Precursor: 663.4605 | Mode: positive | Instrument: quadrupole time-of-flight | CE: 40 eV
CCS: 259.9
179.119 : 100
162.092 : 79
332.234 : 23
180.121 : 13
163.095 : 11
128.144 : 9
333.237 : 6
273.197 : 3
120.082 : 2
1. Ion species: [2M+H]+
2. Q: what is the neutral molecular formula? C19H29N3O2
3. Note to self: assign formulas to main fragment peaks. 332.234 C19H30N3O2+; 273.197 C17H25N2O+; 179.119 C10H15N2O+; 162.092 C10H12NO+; 128.144 C8H18N+
4. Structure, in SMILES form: CC(=O)NCc1cccc(CNC(=O)NCC2CCC(C)CC2)c1
